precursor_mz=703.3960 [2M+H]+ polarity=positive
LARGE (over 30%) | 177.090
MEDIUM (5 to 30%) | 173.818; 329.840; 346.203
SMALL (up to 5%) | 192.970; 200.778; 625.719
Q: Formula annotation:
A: C21H25N3O2
Q: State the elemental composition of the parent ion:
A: C42H51N6O4+
Q: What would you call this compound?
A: N-[3-(4-aminopiperidin-1-yl)-3-oxo-1-phenylpropyl]benzamide
Q: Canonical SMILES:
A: NC1CCN(C(=O)CC(NC(=O)c2ccccc2)c2ccccc2)CC1
Q: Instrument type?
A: Bruker timsTOF Pro 2
Q: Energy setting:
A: 40 eV
Q: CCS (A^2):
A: 285.3
